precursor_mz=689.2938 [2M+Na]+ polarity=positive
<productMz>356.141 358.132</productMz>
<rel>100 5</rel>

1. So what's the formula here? C17H23N3O2S
2. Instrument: Bruker timsTOF Pro 2
3. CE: 20 eV
4. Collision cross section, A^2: 255.1
